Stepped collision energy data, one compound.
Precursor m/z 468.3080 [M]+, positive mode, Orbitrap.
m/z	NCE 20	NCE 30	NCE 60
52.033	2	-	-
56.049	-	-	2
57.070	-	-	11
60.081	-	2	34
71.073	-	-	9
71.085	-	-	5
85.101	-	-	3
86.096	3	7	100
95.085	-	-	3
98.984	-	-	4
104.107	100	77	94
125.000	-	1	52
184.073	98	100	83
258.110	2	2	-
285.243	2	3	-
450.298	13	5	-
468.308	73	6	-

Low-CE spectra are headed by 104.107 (C5H14NO+); high-CE spectra are headed by 86.096 (C5H12N+).
1. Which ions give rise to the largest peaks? 450.298 C22H45NO6P+; 184.073 C5H15NO4P+; 125.000 C2H6O4P+; 104.107 C5H14NO+; 86.096 C5H12N+; 60.081 C3H10N+; 57.070 C4H9+
2. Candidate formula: C22H47NO7P+
3. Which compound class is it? Lipids and lipid-like molecules / Glycerophospholipids
4. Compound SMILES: CCCCCCCCCCCCCC(=O)OCC(O)COP(=O)(O)OCC[N+](C)(C)C
5. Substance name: 1-Myristoyl-sn-glycero-3-phosphocholine
